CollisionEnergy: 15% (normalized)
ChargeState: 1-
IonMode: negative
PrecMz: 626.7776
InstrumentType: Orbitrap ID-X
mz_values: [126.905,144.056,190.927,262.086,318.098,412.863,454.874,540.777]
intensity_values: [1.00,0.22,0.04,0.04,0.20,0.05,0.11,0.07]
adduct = [M-H]-
formula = C12H11I3N2O4
precursor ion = C12H10I3N2O4-
diagnostic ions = 126.905 = iodide
smiles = c1(NC(C)=O)c(I)c(C(=O)O)c(I)c(N(C)C(C)=O)c1I
name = Metrizoic acid
